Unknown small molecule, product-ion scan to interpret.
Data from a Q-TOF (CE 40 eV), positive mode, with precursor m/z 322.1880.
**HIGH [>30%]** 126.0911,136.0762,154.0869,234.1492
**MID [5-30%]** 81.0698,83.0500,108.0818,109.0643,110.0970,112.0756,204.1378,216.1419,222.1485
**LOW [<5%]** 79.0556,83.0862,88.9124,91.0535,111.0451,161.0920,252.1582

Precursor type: [M+H]+. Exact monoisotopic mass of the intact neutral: 321.1801. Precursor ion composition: C15H24N5O3+. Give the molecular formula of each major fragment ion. 154.0869 C8H12NO2+; 136.0762 C8H10NO+; 126.0911 C7H12NO+. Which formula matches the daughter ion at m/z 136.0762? C8H10NO+. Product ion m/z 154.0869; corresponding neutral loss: C7H12N4O. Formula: C15H23N5O3. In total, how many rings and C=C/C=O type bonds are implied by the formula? 7. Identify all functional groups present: amide, alcohol, pyrrolidine. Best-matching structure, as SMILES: O=C(CC1(n2cnnn2)CCOCC1)N1CCC2CCC(O)C21.
